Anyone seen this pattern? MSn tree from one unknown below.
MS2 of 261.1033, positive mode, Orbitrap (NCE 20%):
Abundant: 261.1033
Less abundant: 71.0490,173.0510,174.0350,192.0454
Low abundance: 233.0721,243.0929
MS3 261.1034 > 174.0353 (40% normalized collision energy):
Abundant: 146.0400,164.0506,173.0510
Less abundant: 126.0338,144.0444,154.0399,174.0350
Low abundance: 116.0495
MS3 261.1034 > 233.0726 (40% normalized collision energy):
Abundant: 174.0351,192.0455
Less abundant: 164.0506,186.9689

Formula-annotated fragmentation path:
C14H14FN2O2+ -(C4H9NO)-> C10H5FNO+
C14H14FN2O2+ -(C2H4)-> C12H10FN2O2+
{"adduct": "[M+H]+", "formula": "C14H13FN2O2", "smiles": "O=C(NC1CCOC1)c1cc(F)cc2cccnc12"}
